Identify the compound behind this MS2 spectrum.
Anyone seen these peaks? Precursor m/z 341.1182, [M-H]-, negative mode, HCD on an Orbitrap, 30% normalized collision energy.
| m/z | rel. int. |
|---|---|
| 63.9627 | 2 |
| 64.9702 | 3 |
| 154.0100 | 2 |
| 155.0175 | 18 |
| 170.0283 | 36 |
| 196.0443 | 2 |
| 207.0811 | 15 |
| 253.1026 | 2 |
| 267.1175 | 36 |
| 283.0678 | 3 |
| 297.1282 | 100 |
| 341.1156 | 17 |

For [M-H]- the neutral molecule weighs 341.1182 + 1.0073 = 342.1255.
5 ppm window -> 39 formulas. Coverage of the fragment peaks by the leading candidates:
C15H19F5O3 +0.1 ppm, 63%
C13H16F2N6O3 +0.8 ppm, 95%
C15H22N2O5S +1.6 ppm, 99%
C13H24F2N2O2S2 +2.2 ppm, 73%
C14H24ClFO6 +2.7 ppm, 62%
C13H16F2N6O3 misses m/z 64.9702; C15H22N2O5S gets it as HO2S-.
Given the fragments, C15H22N2O5S is the most plausible formula (+1.6 ppm; RDBE 6).
How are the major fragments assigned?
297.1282 C14H21N2O3S-, loss of carbon dioxide (CO2)
267.1175 C13H19N2O2S-, loss of C2H2O3
207.0811 C7H15N2O3S-, loss of C8H6O2
170.0283 C7H8NO2S-, loss of C8H13NO3
155.0175 C7H7O2S-, loss of C8H14N2O3
64.9702 HO2S-, loss of C15H20N2O3
Q: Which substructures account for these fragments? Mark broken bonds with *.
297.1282 *c1ccc(S(=O)(=O)NCCN2CCCOCC2)c(C)c1
207.0811 *S(=O)(=O)NCCN1CCCOCC1
170.0283 *NS(=O)(=O)c1ccc(*)cc1C
155.0175 *c1ccc(S(*)(=O)=O)c(C)c1
Our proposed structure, Cc1cc(C(=O)O)ccc1S(=O)(=O)NCCN1CCCOCC1, matches the formula C15H22N2O5S.
